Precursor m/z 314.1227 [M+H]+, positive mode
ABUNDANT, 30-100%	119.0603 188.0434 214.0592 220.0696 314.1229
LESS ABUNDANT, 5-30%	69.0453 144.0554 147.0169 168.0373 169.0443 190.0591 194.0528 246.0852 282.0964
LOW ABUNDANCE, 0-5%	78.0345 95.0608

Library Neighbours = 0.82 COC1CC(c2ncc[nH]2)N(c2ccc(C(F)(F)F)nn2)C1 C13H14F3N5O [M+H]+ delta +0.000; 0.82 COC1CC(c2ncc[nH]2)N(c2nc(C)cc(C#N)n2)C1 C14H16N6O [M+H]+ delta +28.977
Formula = C13H14F3N5O
Fragments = 220.0696 C8H9F3N3O+; 214.0592 C9H7F3N3+; 188.0434 C7H5F3N3+
Smiles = COC1CC(c2ncc[nH]2)N(c2nccc(C(F)(F)F)n2)C1
Instrument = Bruker timsTOF Pro 2
Collision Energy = 20/40/60 eV combined
Ccs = 163.6
